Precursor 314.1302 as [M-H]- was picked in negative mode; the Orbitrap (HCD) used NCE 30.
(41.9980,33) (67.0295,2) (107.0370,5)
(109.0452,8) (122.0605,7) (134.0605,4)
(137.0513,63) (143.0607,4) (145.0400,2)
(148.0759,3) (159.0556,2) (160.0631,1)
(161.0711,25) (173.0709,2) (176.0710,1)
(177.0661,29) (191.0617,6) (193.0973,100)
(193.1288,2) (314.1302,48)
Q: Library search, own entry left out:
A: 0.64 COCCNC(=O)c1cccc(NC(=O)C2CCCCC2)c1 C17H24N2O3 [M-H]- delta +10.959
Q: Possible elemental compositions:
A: C12H19ClFN7 (+0.1 ppm), C9H22FN5O4S (-0.6 ppm), C17H18FN3O2 (-2.6 ppm), C11H23ClFN3O4 (+4.3 ppm); 20 CHNOPSFCl formulas within 5 ppm
Q: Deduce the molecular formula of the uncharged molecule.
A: C17H18FN3O2
Q: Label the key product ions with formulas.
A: 193.0973 C10H13N2O2-, 177.0661 C9H9N2O2-, 161.0711 C9H9N2O-, 137.0513 C7H6FN2-, 41.9980 CNO-
Q: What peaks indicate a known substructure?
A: 41.9980 = cyanate
Q: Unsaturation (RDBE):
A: 10
Q: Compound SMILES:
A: COc1ccccc1NC(C)C(=O)NN=Cc1ccc(F)cc1
